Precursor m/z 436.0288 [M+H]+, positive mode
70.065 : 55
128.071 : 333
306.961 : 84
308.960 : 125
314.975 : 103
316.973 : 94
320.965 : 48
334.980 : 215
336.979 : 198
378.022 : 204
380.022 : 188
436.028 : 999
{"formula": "C16H14BrF4N3O2", "smiles": "C1CN(C(=O)CO)CCN1c1cc(C(F)(F)F)nc2c(F)cc(Br)cc12", "instrument": "Bruker timsTOF Pro 2", "collision_energy": "20/40/60 eV combined", "ccs": "185.8"}
